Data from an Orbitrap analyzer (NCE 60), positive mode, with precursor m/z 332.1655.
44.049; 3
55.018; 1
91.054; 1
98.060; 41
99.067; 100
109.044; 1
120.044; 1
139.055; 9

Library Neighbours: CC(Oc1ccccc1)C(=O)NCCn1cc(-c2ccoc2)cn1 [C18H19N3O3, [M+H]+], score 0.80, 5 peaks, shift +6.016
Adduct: [M+H]+
Formula: C19H22FNO3
Smiles: Cc1cc(C)cc(OCCNC(=O)C(C)Oc2ccccc2F)c1
